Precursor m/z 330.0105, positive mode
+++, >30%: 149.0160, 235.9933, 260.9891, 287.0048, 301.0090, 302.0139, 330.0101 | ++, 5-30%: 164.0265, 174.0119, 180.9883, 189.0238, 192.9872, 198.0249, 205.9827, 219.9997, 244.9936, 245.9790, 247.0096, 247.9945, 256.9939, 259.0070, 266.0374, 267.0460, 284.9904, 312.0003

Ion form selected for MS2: [M+H]+
Formulas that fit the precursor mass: C13H2ClF2N7 (+1.2 ppm), C15H8ClN3O2S (+2.0 ppm), C8H12Cl2F3NO5 (-3.8 ppm), C7H13Cl2N7S2 (-5.7 ppm); 93 CHNOPSFCl formulas within 10 ppm
Elemental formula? C15H8ClN3O2S
Which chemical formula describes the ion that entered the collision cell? C15H9ClN3O2S+
Annotate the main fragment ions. 312.0003 C15H7ClN3OS+, 302.0139 C14H9ClN3OS+, 301.0090 C14H8ClN3OS+, 267.0460 C14H9N3OS+, 266.0374 C14H8N3OS+, 260.9891 C12H6ClN2OS+, 245.9790 C12H5ClNOS+, 244.9936 C12H6ClN2S+
Which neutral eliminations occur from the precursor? H2O (water) to 312.0003, CO (carbon monoxide) to 302.0139
Top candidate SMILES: s1c(-c2ccccc2Cl)cc2nc(-c3ccon3)[nH]c(=O)c12
Instrument: Bruker timsTOF Pro 2
Which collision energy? 40 eV
Collision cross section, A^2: 260.3
